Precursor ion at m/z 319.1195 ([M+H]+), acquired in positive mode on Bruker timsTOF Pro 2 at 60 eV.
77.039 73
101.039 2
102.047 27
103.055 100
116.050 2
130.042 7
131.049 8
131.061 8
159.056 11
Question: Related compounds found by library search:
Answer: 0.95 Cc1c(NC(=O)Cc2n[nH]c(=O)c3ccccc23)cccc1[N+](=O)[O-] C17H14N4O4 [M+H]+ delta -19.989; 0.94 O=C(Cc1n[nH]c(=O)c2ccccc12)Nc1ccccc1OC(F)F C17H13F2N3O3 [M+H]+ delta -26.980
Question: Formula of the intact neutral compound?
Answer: C18H14N4O2
Question: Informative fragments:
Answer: 77.039 = phenyl
Question: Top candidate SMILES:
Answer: c1cccc2c(=O)[nH]nc(CC(=O)Nc3cc(C#N)ccc3C)c12
